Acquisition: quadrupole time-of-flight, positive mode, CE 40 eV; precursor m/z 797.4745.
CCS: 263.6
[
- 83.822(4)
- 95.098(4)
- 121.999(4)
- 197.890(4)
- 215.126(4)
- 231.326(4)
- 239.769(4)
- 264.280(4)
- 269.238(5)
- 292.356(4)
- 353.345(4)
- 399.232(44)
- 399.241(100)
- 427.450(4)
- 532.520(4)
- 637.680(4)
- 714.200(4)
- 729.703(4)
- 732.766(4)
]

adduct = [2M+H]+
formula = C22H30N4O3
fragments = 399.241 C22H31N4O3+
rdbe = 10
smiles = CN(CC1CCCN(C(=O)c2cnc3cc[nH]c3c2)C1)C(=O)CCC1CCOC1
